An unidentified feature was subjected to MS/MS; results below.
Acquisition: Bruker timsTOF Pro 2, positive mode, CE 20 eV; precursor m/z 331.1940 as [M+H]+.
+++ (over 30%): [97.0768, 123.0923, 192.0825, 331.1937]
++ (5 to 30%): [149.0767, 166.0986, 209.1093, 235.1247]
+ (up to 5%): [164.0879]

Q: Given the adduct [M+H]+, what is the neutral mass? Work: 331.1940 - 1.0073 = 330.1867 Da.
Taking C18H23FN4O from the 27 candidates at 10 ppm (+3.4 ppm error, RDBE 9).
Annotated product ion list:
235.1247 C13H16FN2O+, loss of C5H8N2
192.0825 C11H11FNO+, loss of C7H13N3
166.0986 C8H12N3O+, loss of C10H12FN
149.0767 C10H10F+, loss of C8H14N4O
97.0768 C5H9N2+, loss of C13H15FN2O
Matched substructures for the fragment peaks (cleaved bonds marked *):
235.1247 *C(C)NC(=O)N1CCCC1c1cccc(F)c1
192.0825 *C(=O)N1CCCC1c1cccc(F)c1
166.0986 *C(=O)NC(C)c1cn(C)nc1C
149.0767 *CCCC(*)c1cccc(F)c1
Result: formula C18H23FN4O, SMILES Cc1nn(C)cc1C(C)NC(=O)N1CCCC1c1cccc(F)c1
